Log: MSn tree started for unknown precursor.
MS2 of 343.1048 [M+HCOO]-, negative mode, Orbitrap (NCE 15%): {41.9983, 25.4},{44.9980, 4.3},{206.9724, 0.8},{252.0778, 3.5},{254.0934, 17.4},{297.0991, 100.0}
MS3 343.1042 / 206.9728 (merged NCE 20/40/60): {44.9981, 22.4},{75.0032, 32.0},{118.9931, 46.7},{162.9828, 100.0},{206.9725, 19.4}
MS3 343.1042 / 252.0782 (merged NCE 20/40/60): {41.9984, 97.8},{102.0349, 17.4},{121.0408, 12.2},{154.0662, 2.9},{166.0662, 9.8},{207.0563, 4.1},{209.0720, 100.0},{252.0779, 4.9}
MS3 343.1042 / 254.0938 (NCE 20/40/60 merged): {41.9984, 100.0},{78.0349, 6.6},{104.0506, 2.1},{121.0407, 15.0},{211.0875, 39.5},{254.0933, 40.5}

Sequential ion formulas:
C16H15N4O5-, minus C2H5NO3 gives C14H10N3O2-
C16H15N4O5-, minus C2H3NO3 gives C14H12N3O2-
Which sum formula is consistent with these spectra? C15H14N4O3. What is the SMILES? NC(=O)c1cccc(C(=O)NC(C(N)=O)c2ccccc2)n1. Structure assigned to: N2-[carbamoyl(phenyl)methyl]pyridine-2,6-dicarboxamide.
